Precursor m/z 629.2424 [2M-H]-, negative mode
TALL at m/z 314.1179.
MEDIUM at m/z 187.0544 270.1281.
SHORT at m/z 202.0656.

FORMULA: C13H21N3O4S
FRAGMENTS: 314.1179 C13H20N3O4S-, 270.1281 C12H20N3O2S-, 202.0656 C7H12N3O2S-, 187.0544 C7H11N2O2S-
NAME: 1-[(1-ethyl-3,5-dimethyl-1H-pyrazol-4-yl)sulfonyl]piperidine-4-carboxylic acid
SMILES: CCn1nc(C)c(S(=O)(=O)N2CCC(C(=O)O)CC2)c1C
INSTRUMENT: Bruker timsTOF Pro 2
COLLISION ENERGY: stepped 20/40/60 eV
CCS: 232.3
